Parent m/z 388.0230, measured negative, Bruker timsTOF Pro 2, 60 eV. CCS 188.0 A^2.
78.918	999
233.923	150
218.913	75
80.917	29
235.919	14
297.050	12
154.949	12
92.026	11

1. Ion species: [M-H]-
2. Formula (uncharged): C15H20BrNO4S
3. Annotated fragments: 233.923 C6H5BrNO2S-; 218.913 C6H4BrO2S-; 78.918 Br-
4. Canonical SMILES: O=C(O)C1CCCCCCC1NS(=O)(=O)c1cccc(Br)c1
